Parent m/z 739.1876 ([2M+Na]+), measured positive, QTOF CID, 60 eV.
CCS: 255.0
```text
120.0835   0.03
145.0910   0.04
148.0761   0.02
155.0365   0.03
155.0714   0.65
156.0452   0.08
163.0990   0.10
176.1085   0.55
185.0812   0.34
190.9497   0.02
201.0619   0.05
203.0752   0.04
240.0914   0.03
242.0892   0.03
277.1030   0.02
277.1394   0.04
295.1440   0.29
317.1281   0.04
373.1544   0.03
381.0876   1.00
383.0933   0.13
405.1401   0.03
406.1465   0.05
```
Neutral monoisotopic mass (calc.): 358.0987
Which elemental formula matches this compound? C18H18N2O4S
Predicted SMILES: O=S(=O)(Cc1noc2ccccc12)N1CC(CO)Cc2ccccc21
